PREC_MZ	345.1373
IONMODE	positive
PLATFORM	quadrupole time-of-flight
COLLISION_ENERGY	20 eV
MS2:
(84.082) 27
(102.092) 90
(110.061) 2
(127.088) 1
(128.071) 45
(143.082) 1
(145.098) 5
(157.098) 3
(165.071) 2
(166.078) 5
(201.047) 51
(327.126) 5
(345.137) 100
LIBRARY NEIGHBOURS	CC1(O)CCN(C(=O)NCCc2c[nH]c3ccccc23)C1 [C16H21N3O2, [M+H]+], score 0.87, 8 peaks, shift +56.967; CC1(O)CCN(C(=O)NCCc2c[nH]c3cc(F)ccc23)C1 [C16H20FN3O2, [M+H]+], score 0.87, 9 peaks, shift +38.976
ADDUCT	[M+H]+
CANDIDATE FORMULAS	C19H21ClN2O2 (+2.5 ppm), C10H17FN10OS (+2.5 ppm), C12H15F3N8O (-6.0 ppm), C16H22ClF5 (-8.7 ppm), C20H24OS2 (+9.2 ppm); 72 CHNOPSFCl formulas within 10 ppm
FORMULA	C19H21ClN2O2
NEUTRAL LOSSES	H2O (water) to 327.126
RDBE	10
SMILES	O=C(NCc1ccccc1-c1ccc(Cl)cc1)N1CCC(O)CC1
NAME	N-({4'-chloro-[1,1'-biphenyl]-2-yl}methyl)-4-hydroxypiperidine-1-carboxamide
